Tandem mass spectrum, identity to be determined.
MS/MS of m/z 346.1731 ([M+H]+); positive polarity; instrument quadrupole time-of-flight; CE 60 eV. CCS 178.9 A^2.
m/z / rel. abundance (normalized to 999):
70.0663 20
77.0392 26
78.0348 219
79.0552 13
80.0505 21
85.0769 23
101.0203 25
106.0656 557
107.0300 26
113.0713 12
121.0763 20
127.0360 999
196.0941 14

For [M+H]+ the neutral molecule weighs 346.1731 - 1.0073 = 345.1658.
Note: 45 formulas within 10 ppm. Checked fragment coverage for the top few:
C19H21F2N3O +1.6 ppm, 100%
C16H22F3N3O2 -1.7 ppm, 100%
C11H20FN9O3 -4.3 ppm, 100%
C12H18F3N9 +6.1 ppm, 100%
C14H24FN5O2S +6.8 ppm, 100%
Explained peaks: C19H21F2N3O ties C12H18F3N9. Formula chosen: C19H21F2N3O (+1.6 ppm, RDBE 10).
The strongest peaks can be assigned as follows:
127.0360 C7H5F2+, loss of C12H17N3O
106.0656 C7H8N+, loss of C12H14F2N2O
Give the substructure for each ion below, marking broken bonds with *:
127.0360 *Cc1ccc(F)cc1F
106.0656 *C(C)c1ccccn1
In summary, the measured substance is CC(NC1CCCN(Cc2ccc(F)cc2F)C1=O)c1ccccn1, of composition C19H21F2N3O.
